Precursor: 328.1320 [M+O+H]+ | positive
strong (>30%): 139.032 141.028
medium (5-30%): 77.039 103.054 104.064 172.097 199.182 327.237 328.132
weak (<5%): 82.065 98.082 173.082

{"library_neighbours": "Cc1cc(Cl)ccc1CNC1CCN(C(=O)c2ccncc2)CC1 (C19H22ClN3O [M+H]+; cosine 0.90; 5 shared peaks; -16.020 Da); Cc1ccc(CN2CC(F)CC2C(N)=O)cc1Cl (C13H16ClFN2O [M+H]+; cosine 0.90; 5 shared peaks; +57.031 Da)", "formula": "C16H22ClNO3", "fragments": "172.097 C8H14NO3+, 139.032 C8H8Cl+, 104.064 C8H8+, 103.054 C8H7+, 77.039 C6H5+", "smiles": "COC(=O)C(O)C1CCN(Cc2ccc(Cl)c(C)c2)CC1", "instrument": "Bruker timsTOF Pro 2", "collision_energy": "20/40/60 eV combined", "ccs": "178.0"}
